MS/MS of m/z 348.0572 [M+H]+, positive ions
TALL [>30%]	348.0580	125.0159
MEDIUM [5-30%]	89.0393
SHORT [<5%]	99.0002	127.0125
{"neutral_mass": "347.0495", "candidate_formulas": "C16H14ClN3O2S (+1.1 ppm), C10H15F2NO8S (+3.7 ppm), C11H14FN5O3S2 (-6.6 ppm); 107 CHNOPSFCl formulas within 10 ppm", "formula": "C16H14ClN3O2S", "precursor_ion": "C16H15ClN3O2S+", "fragments": "125.0159 C7H6Cl+, 89.0393 C7H5+", "smiles": "CS(=O)(=O)c1ccc2ncnc(NCc3ccccc3Cl)c2c1", "instrument": "Bruker timsTOF Pro 2", "collision_energy": "20/40/60 eV combined", "ccs": "181.2"}
